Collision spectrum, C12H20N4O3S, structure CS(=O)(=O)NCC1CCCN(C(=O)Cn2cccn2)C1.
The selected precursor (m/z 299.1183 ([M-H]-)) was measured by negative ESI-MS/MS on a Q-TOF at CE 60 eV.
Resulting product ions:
mz,intensity
191.086,100
93.997,81
78.974,78
91.981,63
78.986,52
63.963,41
64.970,27
158.052,18
176.061,15
107.025,6
111.091,3
77.977,3
192.096,2
